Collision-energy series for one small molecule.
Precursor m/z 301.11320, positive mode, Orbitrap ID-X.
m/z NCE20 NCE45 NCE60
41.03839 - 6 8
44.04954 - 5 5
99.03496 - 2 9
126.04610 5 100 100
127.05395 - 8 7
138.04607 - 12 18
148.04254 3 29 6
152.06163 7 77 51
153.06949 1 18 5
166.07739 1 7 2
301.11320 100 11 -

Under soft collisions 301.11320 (C12H18FN4O2S+) leads; under hard collisions 126.04610 (C5H5FN3+) leads.
- Adduct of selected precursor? [M+H]+
- Key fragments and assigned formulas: 152.06163 C7H7FN3+; 148.04254 C5H10NO2S+; 138.04607 C6H5FN3+; 126.04610 C5H5FN3+
- Formula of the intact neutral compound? C12H17FN4O2S
- Structure, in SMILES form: CN(CC1CN(c2ncncc2F)C1)S(=O)(=O)C1CC1
- Known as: N-{[1-(5-fluoropyrimidin-4-yl)azetidin-3-yl]methyl}-N-methylcyclopropanesulfonamide
